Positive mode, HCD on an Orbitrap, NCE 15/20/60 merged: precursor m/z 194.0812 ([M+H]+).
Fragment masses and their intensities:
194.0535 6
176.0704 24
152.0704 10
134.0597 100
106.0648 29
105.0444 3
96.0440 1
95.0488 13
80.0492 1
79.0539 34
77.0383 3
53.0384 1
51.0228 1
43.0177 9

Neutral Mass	193.0739
Precursor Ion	C10H12NO3+
Fragments	176.0704 C10H10NO2+, 152.0704 C8H10NO2+, 134.0597 C8H8NO+, 106.0648 C7H8N+, 95.0488 C6H7O+, 79.0539 C6H7+, 43.0177 C2H3O+
Neutral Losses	H2O (water) to 176.0704, C2H2O (ketene) to 152.0704
Diagnostic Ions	77.0383 = phenyl
Formula	C10H11NO3
Rdbe	6
Groups	carboxylic acid, amide, benzene ring
Name	2-Acetamido-3-methylbenzoic acid
Smiles	c1ccc(C(=O)O)c(NC(C)=O)c1C
